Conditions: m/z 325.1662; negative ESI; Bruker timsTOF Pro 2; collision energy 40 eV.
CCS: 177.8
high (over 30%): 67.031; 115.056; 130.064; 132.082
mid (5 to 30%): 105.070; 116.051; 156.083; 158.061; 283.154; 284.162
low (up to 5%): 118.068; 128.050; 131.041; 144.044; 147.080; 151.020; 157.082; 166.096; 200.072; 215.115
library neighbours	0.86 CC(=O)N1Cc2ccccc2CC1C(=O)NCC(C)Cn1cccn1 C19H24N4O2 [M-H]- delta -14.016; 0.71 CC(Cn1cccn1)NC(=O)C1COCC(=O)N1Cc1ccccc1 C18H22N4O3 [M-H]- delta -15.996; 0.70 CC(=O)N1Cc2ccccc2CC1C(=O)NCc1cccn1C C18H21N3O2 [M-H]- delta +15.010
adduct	[M-H]-
neutral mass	326.1743
formula	C18H22N4O2
fragments	283.154 C16H19N4O-; 158.061 C10H8NO-; 132.082 C9H10N-; 115.056 C9H7-; 67.031 C3H3N2-
neutral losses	C2H2O (ketene) to 283.154
smiles	CC(=O)N1Cc2ccccc2CC1C(=O)NCCCn1cccn1
